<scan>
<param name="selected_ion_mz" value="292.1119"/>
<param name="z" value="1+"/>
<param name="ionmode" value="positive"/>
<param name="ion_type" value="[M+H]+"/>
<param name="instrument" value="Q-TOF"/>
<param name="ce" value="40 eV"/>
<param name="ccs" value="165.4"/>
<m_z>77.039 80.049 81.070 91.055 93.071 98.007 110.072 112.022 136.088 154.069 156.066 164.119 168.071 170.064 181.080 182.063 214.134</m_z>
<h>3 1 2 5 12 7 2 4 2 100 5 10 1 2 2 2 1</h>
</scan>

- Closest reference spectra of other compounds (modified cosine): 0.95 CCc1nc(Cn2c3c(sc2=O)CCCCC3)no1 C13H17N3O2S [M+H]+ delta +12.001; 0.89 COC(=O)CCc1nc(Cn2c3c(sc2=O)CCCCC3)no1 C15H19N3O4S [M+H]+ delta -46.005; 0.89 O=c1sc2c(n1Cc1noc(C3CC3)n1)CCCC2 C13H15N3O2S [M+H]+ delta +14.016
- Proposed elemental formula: C14H17N3O2S
- Calculated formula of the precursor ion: C14H18N3O2S+
- Note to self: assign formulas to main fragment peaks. 154.069 C8H12NS+, 112.022 C5H6NS+, 98.007 C4H4NS+
- SMILES: O=c1sc2c(n1Cc1noc(C3CC3)n1)CCCCC2
